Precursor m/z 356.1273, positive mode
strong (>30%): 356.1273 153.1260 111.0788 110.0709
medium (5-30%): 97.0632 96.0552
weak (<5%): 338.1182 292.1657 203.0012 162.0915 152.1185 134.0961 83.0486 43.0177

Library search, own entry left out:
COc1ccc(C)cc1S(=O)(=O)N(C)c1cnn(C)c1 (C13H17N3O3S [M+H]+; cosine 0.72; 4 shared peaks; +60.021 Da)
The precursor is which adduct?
[M+H]+
Neutral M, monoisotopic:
355.1202
From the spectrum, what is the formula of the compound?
C15H21N3O5S
Which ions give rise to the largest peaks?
338.1182 C15H20N3O4S+, 203.0012 C7H7O5S+, 153.1260 C8H15N3+, 111.0788 C5H9N3+, 110.0709 C5H8N3+, 83.0486 C5H7O+, 43.0177 C2H3O+
What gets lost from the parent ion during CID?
H2O (water) to 338.1182
Predicted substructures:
ester, methoxy, sulfonamide, furan, pyrazole
Exam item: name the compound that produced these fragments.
methyl 5-methyl-4-{[3-(pentan-2-yl)-1H-pyrazol-5-yl]sulfamoyl}furan-2-carboxylate
Can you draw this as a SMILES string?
CCCC(C)c1cc(NS(=O)(=O)c2cc(C(=O)OC)oc2C)n[nH]1
Which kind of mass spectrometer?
Orbitrap ID-X
Collision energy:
NCE 20/30/60 merged
